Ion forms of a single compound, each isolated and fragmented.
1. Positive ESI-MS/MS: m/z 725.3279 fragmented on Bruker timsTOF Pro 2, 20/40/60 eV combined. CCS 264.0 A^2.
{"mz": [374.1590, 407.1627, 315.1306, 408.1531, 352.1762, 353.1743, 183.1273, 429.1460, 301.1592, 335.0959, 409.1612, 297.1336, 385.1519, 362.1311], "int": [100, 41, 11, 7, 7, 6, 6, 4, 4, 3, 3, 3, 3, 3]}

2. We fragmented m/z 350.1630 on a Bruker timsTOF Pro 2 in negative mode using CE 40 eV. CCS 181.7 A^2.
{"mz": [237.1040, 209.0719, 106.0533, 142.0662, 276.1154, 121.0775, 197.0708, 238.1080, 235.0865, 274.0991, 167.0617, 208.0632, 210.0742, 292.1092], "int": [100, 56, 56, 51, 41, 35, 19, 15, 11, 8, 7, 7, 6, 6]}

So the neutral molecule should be 351.1693 from 725.3279 as [2M+Na]+; 351.1703 from 350.1630 as [M-H]-.
Determine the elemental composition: C19H21N5O2. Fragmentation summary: from the [M-H]- precursor, 237.1040 C15H13N2O-; 209.0719 C13H9N2O-; 142.0662 C10H8N-; 121.0775 C7H9N2-; 106.0533 C6H6N2-. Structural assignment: COC1CN(C(=O)c2c[nH]cc2-c2ccccc2)CC1c1cn(C)nn1. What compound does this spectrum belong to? 4-[(3S,4S)-4-methoxy-1-(4-phenyl-1H-pyrrole-3-carbonyl)pyrrolidin-3-yl]-1-methyl-1H-1,2,3-triazole.
